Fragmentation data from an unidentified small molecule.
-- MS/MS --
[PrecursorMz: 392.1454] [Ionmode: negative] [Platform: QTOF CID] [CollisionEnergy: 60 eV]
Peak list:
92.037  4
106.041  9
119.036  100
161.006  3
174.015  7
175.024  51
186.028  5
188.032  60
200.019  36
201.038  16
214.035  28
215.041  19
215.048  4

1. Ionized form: [M-H]-
2. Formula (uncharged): C17H18F3N7O
3. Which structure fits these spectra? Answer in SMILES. Cc1cc(NCc2ccnc(N3CCOCC3)c2)n2nc(C(F)(F)F)nc2n1
